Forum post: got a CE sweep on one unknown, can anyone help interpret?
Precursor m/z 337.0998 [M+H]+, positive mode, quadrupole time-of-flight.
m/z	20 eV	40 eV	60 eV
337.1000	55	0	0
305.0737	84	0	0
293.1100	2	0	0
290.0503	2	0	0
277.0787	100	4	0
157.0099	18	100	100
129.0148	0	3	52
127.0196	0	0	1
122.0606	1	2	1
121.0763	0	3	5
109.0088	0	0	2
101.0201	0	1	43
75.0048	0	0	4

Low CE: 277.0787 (C14H11F2N2O2+) most intense. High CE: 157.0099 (C7H3F2O2+) most intense.
FRAGMENTS	305.0737 C15H11F2N2O3+; 277.0787 C14H11F2N2O2+; 157.0099 C7H3F2O2+; 129.0148 C6H3F2O+; 101.0201 C5H3F2+
FORMULA	C16H14F2N2O4
SMILES	COC(=O)N(C)c1ccc(NC(=O)c2c(F)ccc(O)c2F)cc1
